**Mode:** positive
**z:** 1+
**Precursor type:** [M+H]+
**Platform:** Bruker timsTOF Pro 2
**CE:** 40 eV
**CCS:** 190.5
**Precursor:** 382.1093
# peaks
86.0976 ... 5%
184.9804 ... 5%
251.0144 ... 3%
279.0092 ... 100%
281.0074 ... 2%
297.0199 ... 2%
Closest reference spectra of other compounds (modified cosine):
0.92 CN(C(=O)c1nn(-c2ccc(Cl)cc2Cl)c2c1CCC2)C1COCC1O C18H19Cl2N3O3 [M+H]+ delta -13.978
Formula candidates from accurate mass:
C18H21Cl2N3O2 (+2.5 ppm), C10H25Cl2N5O4S (+4.2 ppm), C13H18ClF6N3O (-5.9 ppm); 144 CHNOPSFCl formulas within 10 ppm
Formula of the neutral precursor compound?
C18H21Cl2N3O2
Composition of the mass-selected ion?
C18H22Cl2N3O2+
Fragment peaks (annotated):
279.0092 C13H9Cl2N2O+, 86.0976 C5H12N+
Annotated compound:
1-(2,4-dichlorophenyl)-N-ethyl-N-[(2R)-2-hydroxypropyl]-1H,4H,5H,6H-cyclopenta[c]pyrazole-3-carboxamide
Inferred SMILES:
CCN(CC(C)O)C(=O)c1nn(-c2ccc(Cl)cc2Cl)c2c1CCC2
